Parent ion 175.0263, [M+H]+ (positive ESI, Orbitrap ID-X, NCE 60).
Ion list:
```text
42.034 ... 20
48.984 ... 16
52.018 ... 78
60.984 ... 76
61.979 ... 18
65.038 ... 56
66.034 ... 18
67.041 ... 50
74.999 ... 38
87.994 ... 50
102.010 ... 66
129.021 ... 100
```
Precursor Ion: C6H8ClN2O2+
Fragments: 129.021 C5H6ClN2+; 66.034 C4H4N+
Neutral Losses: CH2O2 (formic acid (or H2O + CO)) to 129.021
Formula: C6H7ClN2O2
Smiles: Cc1nn(CC(=O)O)cc1Cl
